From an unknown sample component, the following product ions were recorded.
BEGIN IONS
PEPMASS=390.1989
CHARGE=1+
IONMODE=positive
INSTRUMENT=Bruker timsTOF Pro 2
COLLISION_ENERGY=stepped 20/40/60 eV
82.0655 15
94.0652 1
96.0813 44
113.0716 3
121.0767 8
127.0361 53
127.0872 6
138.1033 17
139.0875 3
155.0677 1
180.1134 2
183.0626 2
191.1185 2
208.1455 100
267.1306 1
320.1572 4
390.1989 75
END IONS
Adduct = [M+H]+
Neutral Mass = 389.1915
Precursor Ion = C21H26F2N3O2+
Fragments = 320.1572 C17H20F2N3O+; 127.0361 C7H5F2+; 113.0716 C5H9N2O+; 96.0813 C6H10N+; 82.0655 C5H8N+
Formula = C21H25F2N3O2
Rdbe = 10
Groups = amide, benzene ring, pyrrolidine, aryl fluoride
Smiles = CC(C)c1nnc(C23CCC2CCN3C(=O)CCCc2c(F)cccc2F)o1
